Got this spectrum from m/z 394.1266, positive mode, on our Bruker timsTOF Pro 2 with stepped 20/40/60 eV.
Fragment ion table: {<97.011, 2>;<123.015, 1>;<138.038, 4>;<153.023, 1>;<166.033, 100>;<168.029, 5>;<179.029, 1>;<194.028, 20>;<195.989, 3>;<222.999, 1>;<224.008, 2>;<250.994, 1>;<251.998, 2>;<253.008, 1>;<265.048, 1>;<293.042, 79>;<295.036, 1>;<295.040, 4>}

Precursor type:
[M+H]+
What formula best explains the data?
C18H23N3O3S2
Candidate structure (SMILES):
C=CCn1c(SCC(=O)N2CCOC(C)C2)nc2sc(C)c(C)c2c1=O
